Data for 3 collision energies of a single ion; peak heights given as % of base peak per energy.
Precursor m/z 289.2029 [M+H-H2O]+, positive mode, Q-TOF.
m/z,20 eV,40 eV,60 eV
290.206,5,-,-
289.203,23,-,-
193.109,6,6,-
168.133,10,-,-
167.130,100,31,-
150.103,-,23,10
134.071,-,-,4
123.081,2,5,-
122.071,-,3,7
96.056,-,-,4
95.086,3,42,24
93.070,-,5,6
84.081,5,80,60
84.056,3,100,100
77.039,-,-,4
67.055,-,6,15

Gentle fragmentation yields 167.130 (C8H15N4+) as the main ion, while stronger fragmentation makes 84.056 (C3H6N3+) the main ion.
FRAGMENTS	167.130 C8H15N4+; 150.103 C8H12N3+; 95.086 C7H11+; 84.081 C5H10N+; 84.056 C3H6N3+; 67.055 C5H7+
FORMULA	C16H26N4O2
SMILES	C1(c2n[nH]c(C)n2)CCCCN1C(=O)CC1(O)CCCCC1
NAME	2-(1-hydroxycyclohexyl)-1-[2-(5-methyl-1H-1,2,4-triazol-3-yl)piperidin-1-yl]ethan-1-one
